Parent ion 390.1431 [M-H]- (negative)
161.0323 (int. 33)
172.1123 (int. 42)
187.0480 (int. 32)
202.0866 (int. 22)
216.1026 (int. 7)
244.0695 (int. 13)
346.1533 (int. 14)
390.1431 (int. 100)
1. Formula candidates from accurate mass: C19H31Cl2NOS (+0.1 ppm), C20H20F3N3O2 (-1.0 ppm), C17H30ClN3OS2 (-3.8 ppm), C20H26ClN3OS (+4.8 ppm); 54 CHNOPSFCl formulas within 5 ppm
2. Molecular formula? C20H20F3N3O2
3. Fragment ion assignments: 187.0480 C8H6F3N2-, 172.1123 C12H14N-, 161.0323 C6H4F3N2-
4. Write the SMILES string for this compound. CCC(C(=O)N1CCN(c2ccnc(C(F)(F)F)c2)C(=O)C1)c1ccccc1
5. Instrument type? Orbitrap ID-X
6. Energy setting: NCE 20%
